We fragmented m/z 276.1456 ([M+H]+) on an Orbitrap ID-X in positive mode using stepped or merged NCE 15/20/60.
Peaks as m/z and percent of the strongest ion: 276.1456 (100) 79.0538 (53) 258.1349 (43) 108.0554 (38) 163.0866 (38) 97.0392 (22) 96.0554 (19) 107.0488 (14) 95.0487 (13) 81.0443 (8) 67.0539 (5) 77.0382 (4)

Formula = C13H17N5O2
Smiles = c1(NCC2CC(c3nc(C)no3)CC2O)cnccn1
Name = (1R,2R,4S)-4-(3-methyl-1,2,4-oxadiazol-5-yl)-2-{[(pyrazin-2-yl)amino]methyl}cyclopentan-1-ol
